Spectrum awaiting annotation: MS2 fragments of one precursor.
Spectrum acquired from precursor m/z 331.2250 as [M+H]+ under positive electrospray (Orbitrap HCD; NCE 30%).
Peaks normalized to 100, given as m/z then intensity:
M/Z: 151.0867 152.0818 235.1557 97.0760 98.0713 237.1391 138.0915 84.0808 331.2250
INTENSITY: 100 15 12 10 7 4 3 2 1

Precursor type [M+H]+; M(neutral) = 331.2250 - 1.0073 = 330.2177 Da.
Exam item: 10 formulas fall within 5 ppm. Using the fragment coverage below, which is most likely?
C14H27FN6O2 -0.7 ppm, 90%
C15H31N4O2P -2.2 ppm, 92%
C17H26N6O +2.8 ppm, 97%
The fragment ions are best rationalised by C17H26N6O (delta +2.8 ppm, RDBE 8).
Product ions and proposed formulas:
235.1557 C12H19N4O+, loss of C5H8N2
152.0818 C7H10N3O+, loss of C10H17N3
151.0867 C8H11N2O+, loss of C9H16N4
138.0915 C8H12NO+, loss of C9H15N5
98.0713 C4H8N3+, loss of C13H19N3O
97.0760 C5H9N2+, loss of C12H18N4O
Thus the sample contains 3-(3,5-DIMETHYL-1H-PYRAZOL-1-YL)-1-[2-(4-ETHYL-4H-1,2,4-TRIAZOL-3-YL)PIPERIDIN-1-YL]PROPAN-1-ONE (C17H26N6O), drawn as CCn1cnnc1C1CCCCN1C(=O)CCn1nc(C)cc1C.
